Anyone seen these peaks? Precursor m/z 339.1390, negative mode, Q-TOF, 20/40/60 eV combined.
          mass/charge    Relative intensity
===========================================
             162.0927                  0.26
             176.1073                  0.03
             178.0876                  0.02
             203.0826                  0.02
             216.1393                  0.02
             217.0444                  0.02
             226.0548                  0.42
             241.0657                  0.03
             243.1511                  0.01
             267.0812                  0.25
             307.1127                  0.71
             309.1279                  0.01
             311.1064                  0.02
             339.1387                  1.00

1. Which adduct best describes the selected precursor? [M-H]-
2. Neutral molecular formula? C16H24N2O4S
3. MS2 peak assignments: 307.1127 C15H19N2O3S-, 226.0548 C10H12NO3S-, 162.0927 C10H12NO-
4. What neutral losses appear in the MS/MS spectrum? CH4O (methanol) to 307.1127
5. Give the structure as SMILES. CCN(C)C(=O)c1cccc(S(=O)(=O)NC2CCC2COC)c1
